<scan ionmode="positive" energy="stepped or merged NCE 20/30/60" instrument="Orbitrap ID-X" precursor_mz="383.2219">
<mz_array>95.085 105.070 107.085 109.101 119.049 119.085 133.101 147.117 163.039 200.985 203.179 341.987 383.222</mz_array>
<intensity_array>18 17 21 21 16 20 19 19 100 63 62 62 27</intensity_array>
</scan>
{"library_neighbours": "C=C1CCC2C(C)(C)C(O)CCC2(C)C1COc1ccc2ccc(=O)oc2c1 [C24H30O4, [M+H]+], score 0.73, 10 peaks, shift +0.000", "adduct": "[M+H-H2O]+", "formula": "C24H32O5", "fragments": "203.179 C15H23+; 163.039 C9H7O3+; 107.085 C8H11+", "class": "Coumarins and derivatives", "smiles": "C1CC(C)(O)C(COc2ccc3ccc(=O)oc3c2)C2(C)CCC(O)C(C)(C)C12", "name": "7-[(2,6-dihydroxy-2,5,5,8a-tetramethyl-3,4,4a,6,7,8-hexahydro-1H-naphthalen-1-yl)methoxy]chromen-2-one", "reported_from": "Ferula assa-foetida, Ferula sinaica, Ferula sinkiangensis, among others"}
